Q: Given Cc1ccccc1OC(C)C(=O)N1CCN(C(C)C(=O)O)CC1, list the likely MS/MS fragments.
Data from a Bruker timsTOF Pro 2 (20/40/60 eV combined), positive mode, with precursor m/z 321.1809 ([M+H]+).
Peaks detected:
91.055 (0.38)(C7H7+) 107.086 (0.06)(C8H11+) 112.101 (0.08)(C6H12N2+) 113.108 (0.23)(C6H13N2+) 115.061 (0.07) 135.081 (0.38)(C9H11O+) 159.114 (0.19)(C7H15N2O2+) 185.129 (0.23)(C9H17N2O2+) 213.124 (0.05)(C10H17N2O3+) 275.176 (0.08)(C16H23N2O2+) 321.181 (1.00)(C17H25N2O4+)
Collision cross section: 174.0
